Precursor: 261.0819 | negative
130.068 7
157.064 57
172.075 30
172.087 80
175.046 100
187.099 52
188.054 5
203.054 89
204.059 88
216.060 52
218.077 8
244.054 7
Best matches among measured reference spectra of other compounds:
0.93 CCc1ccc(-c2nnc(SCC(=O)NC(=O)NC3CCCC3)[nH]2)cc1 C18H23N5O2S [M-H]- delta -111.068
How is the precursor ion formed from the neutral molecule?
[M-H]-
Elemental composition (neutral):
C12H14N4OS
Product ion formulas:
244.054 C12H10N3OS-, 218.077 C11H12N3S-, 216.060 C11H10N3S-, 204.059 C10H10N3S-, 172.087 C10H10N3-
Canonical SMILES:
CCc1ccc(-c2nnc(SCC(N)=O)[nH]2)cc1
Instrument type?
Bruker timsTOF Pro 2
Which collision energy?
40 eV
Collision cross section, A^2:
164.0
